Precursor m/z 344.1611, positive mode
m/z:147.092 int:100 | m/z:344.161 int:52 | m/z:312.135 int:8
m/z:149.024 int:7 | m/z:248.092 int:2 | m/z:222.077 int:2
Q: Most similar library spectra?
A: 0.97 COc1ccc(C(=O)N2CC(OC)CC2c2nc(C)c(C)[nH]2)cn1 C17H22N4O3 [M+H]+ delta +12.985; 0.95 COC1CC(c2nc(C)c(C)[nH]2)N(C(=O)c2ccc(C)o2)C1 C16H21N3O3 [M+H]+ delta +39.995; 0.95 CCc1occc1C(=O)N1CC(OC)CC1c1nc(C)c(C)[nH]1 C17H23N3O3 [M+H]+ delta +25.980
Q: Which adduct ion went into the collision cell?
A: [M+H]+
Q: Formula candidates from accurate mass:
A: C18H21N3O4 (+1.8 ppm), C14H28F2NO2PS (-2.4 ppm), C13H21F4N3O3 (+5.6 ppm), C18H24ClF2NO (+6.9 ppm), C23H21NO2 (-9.9 ppm); 50 CHNOPSFCl formulas within 10 ppm
Q: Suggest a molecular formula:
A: C18H21N3O4
Q: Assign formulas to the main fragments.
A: 312.135 C17H18N3O3+, 149.024 C8H5O3+, 147.092 C9H11N2+
Q: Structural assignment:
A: COC1CC(c2nc(C)c(C)[nH]2)N(C(=O)c2ccc3c(c2)OCO3)C1
Q: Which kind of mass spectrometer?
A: Bruker timsTOF Pro 2
Q: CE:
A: 20 eV
Q: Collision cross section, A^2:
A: 185.1
